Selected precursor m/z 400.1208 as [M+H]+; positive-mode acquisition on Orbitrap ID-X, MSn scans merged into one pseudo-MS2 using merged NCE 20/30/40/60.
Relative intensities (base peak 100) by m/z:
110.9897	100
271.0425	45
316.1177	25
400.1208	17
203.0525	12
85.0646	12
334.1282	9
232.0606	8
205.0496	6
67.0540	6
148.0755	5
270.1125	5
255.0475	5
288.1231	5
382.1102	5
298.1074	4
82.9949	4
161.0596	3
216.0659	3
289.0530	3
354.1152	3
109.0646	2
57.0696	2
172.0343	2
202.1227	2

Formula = C21H21NO5S
Smiles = COc1cccc(C2C(C(=O)c3cccs3)=C(O)C(=O)N2CC2CCCO2)c1
